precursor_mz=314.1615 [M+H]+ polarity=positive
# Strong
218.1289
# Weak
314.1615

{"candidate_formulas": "C16H19N5O2 (+1.1 ppm), C11H22F3N5S (-1.8 ppm), C11H20ClN9 (+3.8 ppm), C14H24N3O3P (-4.2 ppm), C15H24ClN3O2 (-4.7 ppm); 12 CHNOPSFCl formulas within 5 ppm", "formula": "C16H19N5O2", "precursor_ion": "C16H20N5O2+", "smiles": "Cc1cnc(C(=O)N2CCC(COc3ncccn3)CC2)cn1", "instrument": "Orbitrap ID-X", "collision_energy": "NCE 15"}
